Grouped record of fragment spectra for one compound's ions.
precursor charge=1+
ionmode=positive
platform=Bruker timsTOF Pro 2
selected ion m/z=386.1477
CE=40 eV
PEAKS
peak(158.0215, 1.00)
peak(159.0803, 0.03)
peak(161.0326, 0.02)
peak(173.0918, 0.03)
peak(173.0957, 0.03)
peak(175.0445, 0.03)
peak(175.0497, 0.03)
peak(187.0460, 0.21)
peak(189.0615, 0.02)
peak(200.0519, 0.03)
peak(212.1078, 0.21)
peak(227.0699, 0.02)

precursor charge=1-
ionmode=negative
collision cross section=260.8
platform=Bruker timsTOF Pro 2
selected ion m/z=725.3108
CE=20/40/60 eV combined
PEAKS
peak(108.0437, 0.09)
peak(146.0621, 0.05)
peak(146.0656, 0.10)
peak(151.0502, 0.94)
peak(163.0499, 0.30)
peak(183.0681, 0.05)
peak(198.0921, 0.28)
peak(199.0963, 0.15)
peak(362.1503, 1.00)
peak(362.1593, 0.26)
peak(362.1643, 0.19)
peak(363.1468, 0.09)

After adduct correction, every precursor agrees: 363.1585 from 386.1477 as [M+Na]+, 363.1590 from 725.3108 as [2M-H]-.
Q: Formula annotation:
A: C21H21N3O3
Q: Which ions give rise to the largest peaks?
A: from the [2M-H]- precursor, 362.1503 C21H20N3O3-, 198.0921 C13H12NO-, 163.0499 C8H7N2O2-, 151.0502 C7H7N2O2-, 108.0437 C6H6NO-
Q: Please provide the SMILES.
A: COc1ccc2[nH]cc(C3=CCN(C(=O)c4ccc(C)[nH]c4=O)CC3)c2c1
